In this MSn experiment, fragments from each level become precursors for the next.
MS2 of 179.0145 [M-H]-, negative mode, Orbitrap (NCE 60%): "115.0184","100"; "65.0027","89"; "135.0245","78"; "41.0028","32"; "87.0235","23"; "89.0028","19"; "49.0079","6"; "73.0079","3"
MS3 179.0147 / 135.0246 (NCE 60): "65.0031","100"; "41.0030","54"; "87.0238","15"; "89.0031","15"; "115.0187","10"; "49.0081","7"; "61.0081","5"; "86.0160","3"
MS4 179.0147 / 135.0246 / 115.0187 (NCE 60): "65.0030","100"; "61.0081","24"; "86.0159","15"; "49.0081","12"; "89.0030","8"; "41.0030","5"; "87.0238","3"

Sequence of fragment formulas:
C9H4FO3-, minus CO2 gives C8H4FO-, minus FH gives C8H3O-
1. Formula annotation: C9H5FO3
2. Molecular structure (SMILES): O=C(O)c1cc2cccc(F)c2o1
